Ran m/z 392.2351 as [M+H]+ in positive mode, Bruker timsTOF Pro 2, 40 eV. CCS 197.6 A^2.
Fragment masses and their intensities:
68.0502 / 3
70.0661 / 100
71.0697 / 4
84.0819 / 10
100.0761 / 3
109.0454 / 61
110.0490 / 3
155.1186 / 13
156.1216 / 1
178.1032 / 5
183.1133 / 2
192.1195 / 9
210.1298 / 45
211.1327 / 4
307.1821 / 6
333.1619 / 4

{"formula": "C21H30FN3O3", "smiles": "C1CC(OCc2ccc(F)cc2)CCN1C(=O)C1CCCN1C(=O)NC(C)C"}
